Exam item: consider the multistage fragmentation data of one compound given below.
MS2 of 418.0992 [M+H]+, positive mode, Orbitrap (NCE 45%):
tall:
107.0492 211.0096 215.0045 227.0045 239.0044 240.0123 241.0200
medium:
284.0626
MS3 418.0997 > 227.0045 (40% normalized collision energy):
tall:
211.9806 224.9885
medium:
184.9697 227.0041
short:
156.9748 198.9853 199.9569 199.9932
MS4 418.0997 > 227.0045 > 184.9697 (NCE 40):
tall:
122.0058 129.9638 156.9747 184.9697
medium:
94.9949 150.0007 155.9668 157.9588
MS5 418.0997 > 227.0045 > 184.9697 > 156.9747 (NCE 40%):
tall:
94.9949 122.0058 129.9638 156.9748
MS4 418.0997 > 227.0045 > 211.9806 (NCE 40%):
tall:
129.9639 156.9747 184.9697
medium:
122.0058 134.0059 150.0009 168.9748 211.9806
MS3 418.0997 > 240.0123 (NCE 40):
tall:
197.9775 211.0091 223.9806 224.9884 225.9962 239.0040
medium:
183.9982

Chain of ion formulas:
C20H21ClN3O3S+ -(C11H13NO2)-> C9H8ClN2OS+ -(C2H4N)-> C7H4ClNOS+ -(CO)-> C6H4ClNS+
C20H21ClN3O3S+ -(C11H13NO2)-> C9H8ClN2OS+ -(CH3)-> C8H5ClN2OS+
Formula: C20H20ClN3O3S. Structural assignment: COc1ccc(Cl)c2sc(N3CCN(C(=O)COc4ccccc4)CC3)nc12.
